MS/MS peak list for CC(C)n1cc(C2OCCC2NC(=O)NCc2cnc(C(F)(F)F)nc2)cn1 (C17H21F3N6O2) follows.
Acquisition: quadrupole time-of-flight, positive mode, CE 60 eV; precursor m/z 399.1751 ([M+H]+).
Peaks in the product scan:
Dominant (over 30%): 136.0877 124.0876 119.0610 109.0768 107.0609 95.0611 92.0502 81.0458 80.0506. Intermediate (5 to 30%): 180.0778 161.0330 154.0981 137.0715 134.0221 108.0563 97.0766 94.0407 93.0454 86.0608 82.0661.
CCS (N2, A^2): 181.1
